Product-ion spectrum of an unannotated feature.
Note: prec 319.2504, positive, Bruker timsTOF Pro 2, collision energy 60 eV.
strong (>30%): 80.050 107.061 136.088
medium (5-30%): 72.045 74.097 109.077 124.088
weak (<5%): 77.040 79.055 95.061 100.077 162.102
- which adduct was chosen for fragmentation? [M+H]+
- Molecular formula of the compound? C18H30N4O
- Structural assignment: CCN(CC)C(=O)CCC1CCN(c2nc(C)cnc2C)CC1
